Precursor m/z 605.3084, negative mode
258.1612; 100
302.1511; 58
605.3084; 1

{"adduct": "[2M-H]-", "formula": "C16H21N3O3", "name": "3,3-dimethyl-2-{[(5-methyl-1H-1,3-benzodiazol-2-yl)methyl]carbamoyl}butanoic acid", "smiles": "Cc1ccc2[nH]c(CNC(=O)C(C(=O)O)C(C)(C)C)nc2c1", "instrument": "Bruker timsTOF Pro 2", "collision_energy": "20 eV", "ccs": "244.3"}
